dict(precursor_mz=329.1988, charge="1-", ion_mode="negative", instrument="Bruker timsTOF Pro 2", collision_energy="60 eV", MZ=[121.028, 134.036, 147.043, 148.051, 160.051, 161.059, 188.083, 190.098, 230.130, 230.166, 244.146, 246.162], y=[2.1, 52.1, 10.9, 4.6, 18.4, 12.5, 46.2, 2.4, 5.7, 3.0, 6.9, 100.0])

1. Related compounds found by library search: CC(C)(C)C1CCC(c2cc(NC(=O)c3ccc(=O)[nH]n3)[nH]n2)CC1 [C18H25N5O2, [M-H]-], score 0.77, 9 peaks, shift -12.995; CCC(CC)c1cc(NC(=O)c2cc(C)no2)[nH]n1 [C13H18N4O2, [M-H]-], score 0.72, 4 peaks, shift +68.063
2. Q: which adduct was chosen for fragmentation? [M-H]-
3. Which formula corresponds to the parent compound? C18H26N4O2
4. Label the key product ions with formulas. 246.162 C14H20N3O-, 230.130 C13H16N3O-, 188.083 C10H10N3O-, 148.051 C7H6N3O-, 134.036 C6H4N3O-
5. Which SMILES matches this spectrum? Cc1cc(C(=O)Nc2cc(C3CCC(C(C)(C)C)CC3)n[nH]2)on1
